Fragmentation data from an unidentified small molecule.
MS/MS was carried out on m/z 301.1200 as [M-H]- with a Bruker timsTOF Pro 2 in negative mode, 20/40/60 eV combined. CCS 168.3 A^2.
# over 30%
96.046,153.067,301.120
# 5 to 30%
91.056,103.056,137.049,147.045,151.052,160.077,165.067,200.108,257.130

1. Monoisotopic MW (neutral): 302.1267
2. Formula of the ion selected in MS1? C16H17N2O4-
3. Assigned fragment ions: 153.067 C7H9N2O2-; 147.045 C9H7O2-; 96.046 C5H6NO-
4. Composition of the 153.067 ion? C7H9N2O2-
5. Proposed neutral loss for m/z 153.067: C9H8O2
6. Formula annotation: C16H18N2O4
7. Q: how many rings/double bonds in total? 9
8. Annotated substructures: carboxylic acid, amide, benzene ring
9. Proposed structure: Cc1noc(C)c1C(=O)N(C)C(Cc1ccccc1)C(=O)O
